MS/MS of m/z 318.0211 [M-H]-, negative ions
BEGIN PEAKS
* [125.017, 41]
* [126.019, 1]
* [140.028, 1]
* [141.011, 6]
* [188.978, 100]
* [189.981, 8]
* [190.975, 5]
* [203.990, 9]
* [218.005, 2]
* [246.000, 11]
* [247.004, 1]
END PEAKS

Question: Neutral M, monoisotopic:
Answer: 319.0281
Question: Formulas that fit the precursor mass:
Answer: C12H14ClNO5S (+0.8 ppm), C19H7F2NS (+5.2 ppm), C8H14ClNO10 (-7.0 ppm); 82 CHNOPSFCl formulas within 10 ppm
Question: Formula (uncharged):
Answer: C12H14ClNO5S
Question: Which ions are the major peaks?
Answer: 246.000 C9H9ClNO3S-; 188.978 C7H6ClO2S-; 125.017 C7H6Cl-
Question: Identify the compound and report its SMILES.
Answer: Cc1c(Cl)cc(S(=O)(=O)N2CCC2CO)cc1C(=O)O
Question: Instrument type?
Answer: Bruker timsTOF Pro 2
Question: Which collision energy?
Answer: 40 eV
Question: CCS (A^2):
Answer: 165.0
